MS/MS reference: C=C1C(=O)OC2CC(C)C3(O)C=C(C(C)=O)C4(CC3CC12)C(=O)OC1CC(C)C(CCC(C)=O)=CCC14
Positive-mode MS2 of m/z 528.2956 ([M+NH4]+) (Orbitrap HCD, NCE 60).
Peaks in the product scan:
large (>30%): m/z 119.0854
medium (5-30%): m/z 79.0541; 81.0697; 85.0646; 91.0541; 93.0697; 105.0697; 107.0853; 117.0698; 131.0855; 133.1013; 143.0855; 144.0932; 157.1011; 159.1168; 183.1171; 193.1017; 207.1167; 233.1322; 371.2009
